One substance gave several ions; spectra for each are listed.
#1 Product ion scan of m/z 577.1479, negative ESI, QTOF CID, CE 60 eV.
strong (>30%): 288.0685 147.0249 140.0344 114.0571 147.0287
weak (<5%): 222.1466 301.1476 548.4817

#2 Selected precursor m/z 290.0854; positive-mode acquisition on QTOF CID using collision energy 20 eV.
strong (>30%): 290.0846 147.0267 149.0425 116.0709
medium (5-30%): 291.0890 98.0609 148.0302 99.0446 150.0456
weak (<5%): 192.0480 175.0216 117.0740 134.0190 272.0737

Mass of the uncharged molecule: 289.0776 from 577.1479 as [2M-H]-, 289.0781 from 290.0854 as [M+H]+.
Formula: C15H15NO3S. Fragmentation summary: from the [M+H]+ precursor, 149.0425 C9H9S+; 147.0267 C9H7S+; 116.0709 C5H10NO2+; 99.0446 C5H7O2+; 98.0609 C5H8NO+. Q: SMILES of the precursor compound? s1cc(CC(=O)NC2CC(C(=O)O)C2)c2ccccc12.
